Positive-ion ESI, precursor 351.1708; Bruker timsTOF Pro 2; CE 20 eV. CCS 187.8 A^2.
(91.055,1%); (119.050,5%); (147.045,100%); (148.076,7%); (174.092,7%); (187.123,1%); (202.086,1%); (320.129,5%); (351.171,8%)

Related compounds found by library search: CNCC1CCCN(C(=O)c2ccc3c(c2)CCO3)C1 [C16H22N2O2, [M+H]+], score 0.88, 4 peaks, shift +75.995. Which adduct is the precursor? [M+H]+. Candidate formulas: C21H22N2O3 (+1.4 ppm), C13H27ClN6OS (-5.8 ppm), C9H19F5N8O (+9.5 ppm), C13H23FN4O6 (+9.6 ppm); 56 CHNOPSFCl formulas within 10 ppm. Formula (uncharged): C21H22N2O3. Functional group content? amide, benzene ring. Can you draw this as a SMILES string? CNC(=O)c1ccc(CN(C(=O)c2ccc3c(c2)COC3)C2CC2)cc1.
